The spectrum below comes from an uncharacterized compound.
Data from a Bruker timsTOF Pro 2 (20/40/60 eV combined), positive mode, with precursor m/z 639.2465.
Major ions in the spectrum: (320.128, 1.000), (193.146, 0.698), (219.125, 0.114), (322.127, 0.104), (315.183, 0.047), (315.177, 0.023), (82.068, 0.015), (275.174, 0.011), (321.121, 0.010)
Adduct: [2M+H]+
Formula: C15H18ClN5O
Smiles: O=C(c1cc(Cl)c[nH]1)N1CCC(c2nnc3n2CCC3)CC1
Name: 1-(4-chloro-1H-pyrrole-2-carbonyl)-4-{5H,6H,7H-pyrrolo[2,1-c][1,2,4]triazol-3-yl}piperidine
